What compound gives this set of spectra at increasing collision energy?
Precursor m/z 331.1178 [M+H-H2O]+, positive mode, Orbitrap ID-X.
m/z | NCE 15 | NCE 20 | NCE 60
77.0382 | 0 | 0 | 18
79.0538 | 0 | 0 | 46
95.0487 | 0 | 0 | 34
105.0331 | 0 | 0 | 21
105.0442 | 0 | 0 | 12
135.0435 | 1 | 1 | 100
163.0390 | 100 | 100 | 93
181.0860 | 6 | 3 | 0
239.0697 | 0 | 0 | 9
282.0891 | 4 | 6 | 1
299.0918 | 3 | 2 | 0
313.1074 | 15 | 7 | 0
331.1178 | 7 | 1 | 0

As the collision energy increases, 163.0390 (C9H7O3+) gives way to 135.0435 (C8H7O2+) as the dominant ion.
1. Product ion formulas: 313.1074 C18H17O5+, 163.0390 C9H7O3+, 135.0435 C8H7O2+, 105.0331 C7H5O+, 95.0487 C6H7O+, 79.0538 C6H7+, 77.0382 C6H5+
2. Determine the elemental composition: C18H20O7
3. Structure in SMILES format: COc1cc(C(O)c2cc3c(cc2CO)OCO3)cc(OC)c1OC
